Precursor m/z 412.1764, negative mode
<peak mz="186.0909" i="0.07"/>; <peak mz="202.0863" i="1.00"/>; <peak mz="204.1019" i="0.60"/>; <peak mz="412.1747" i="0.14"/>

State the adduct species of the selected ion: [M-H]-. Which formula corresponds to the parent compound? C23H27NO6. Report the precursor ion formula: C23H26NO6-. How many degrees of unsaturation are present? 11. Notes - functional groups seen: amide; alcohol; methoxy; benzene ring. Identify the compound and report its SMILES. COc1ccccc1C1(C(=O)NCCC(O)c2ccc3c(c2)OCO3)CCOCC1. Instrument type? Orbitrap ID-X. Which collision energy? NCE 20%.
